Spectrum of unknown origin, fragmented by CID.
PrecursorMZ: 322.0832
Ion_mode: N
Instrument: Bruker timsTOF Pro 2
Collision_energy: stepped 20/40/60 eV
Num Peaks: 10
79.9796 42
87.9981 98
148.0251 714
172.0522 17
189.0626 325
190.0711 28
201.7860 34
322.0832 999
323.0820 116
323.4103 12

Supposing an [M-H]- ion, M works out to 322.0832 + 1.0073 = 323.0905 Da.
Of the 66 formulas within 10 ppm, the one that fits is C12H16F3N3O2S (-3.3 ppm, RDBE 5).
Candidate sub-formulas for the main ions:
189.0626 C8H8F3N2-, loss of C4H7NO2S
79.9796 H2NO2S-, loss of C12H13F3N2
Bond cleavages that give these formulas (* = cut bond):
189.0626 *C1CCc2nc(C(F)(F)F)cn2C1
79.9796 *NS(*)(=O)=O
This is N-{[2-(trifluoromethyl)-5H,6H,7H,8H-imidazo[1,2-a]pyridin-6-yl]methyl}cyclopropanesulfonamide (C12H16F3N3O2S): O=S(=O)(NCC1CCc2nc(C(F)(F)F)cn2C1)C1CC1
